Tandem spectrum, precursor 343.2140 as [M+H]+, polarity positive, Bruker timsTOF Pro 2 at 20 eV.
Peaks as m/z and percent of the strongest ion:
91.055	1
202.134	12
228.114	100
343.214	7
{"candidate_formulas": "C19H26N4O2 (+3.4 ppm), C12H23FN10O (+7.9 ppm), C9H30N10S2 (-8.5 ppm); 32 CHNOPSFCl formulas within 10 ppm", "formula": "C19H26N4O2", "rdbe": "9", "smiles": "O=C(NCCc1nccn1Cc1ccccc1)NC1(CO)CCCC1"}
